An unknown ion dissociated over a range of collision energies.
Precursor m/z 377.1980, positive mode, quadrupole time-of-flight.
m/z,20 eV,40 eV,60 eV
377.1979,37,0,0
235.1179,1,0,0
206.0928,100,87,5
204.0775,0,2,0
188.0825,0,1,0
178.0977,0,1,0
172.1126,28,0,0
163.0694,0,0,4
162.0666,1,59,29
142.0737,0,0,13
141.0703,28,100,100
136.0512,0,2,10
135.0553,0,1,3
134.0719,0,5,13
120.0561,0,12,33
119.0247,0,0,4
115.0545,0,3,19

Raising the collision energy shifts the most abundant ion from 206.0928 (C10H12N3O2+) to 141.0703 (C11H9+).
Which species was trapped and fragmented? [M+H]+. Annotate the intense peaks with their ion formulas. 206.0928 C10H12N3O2+; 172.1126 C12H14N+; 162.0666 C8H8N3O+; 141.0703 C11H9+; 134.0719 C7H8N3+; 120.0561 C6H6N3+. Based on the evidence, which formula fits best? C22H24N4O2. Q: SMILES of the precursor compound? CN(Cc1cccc2ccccc12)C(=O)Nc1cccnc1N1CCOCC1.
